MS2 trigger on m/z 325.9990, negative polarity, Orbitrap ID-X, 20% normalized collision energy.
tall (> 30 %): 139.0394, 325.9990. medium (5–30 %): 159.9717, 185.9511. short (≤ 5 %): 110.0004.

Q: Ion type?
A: [M-H]-
Q: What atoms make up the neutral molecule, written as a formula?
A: C14H11Cl2NO4
Q: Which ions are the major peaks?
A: 185.9511 C7H2Cl2NO-, 139.0394 C7H7O3-
Q: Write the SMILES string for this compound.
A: CCOc1coc(C(=O)Nc2ccc(Cl)c(Cl)c2)cc1=O
